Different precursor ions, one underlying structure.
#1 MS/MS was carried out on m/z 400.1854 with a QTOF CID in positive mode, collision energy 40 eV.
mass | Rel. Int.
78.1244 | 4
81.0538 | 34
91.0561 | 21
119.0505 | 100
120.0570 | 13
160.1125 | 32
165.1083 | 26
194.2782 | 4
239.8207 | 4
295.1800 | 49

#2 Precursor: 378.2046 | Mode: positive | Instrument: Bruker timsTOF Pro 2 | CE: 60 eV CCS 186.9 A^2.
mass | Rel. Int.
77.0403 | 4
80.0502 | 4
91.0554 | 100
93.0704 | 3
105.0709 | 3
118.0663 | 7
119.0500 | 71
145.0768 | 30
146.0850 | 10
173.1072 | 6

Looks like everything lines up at 377.1962 from 400.1854 as [M+Na]+; 377.1973 from 378.2046 as [M+H]+ neutral.
formula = C20H23N7O
fragments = from the [M+Na]+ precursor, 160.1125 C11H14N+; 119.0505 C8H7O+; 91.0561 C7H7+
smiles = n1nnn2nc(N3CC4CCCC4(CNC(=O)c4cccc(C)c4)C3)ccc12
